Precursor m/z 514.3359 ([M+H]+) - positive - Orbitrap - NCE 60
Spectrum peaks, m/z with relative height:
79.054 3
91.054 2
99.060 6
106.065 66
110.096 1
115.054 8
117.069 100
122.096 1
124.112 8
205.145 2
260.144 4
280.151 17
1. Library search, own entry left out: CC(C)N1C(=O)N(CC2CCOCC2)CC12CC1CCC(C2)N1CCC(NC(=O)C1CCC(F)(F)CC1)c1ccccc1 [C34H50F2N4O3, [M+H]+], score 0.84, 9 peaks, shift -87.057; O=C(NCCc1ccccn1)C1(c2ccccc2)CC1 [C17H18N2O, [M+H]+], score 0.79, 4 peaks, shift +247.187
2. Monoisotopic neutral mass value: 513.3279
3. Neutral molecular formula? C29H41F2N5O
4. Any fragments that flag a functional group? 91.054 = benzyl/tropylium
5. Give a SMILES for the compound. Cc1nnc(C(C)C)n1C1CC2CCC(C1)N2CCC(NC(=O)C1CCC(F)(F)CC1)c1ccccc1
6. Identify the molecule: Maraviroc
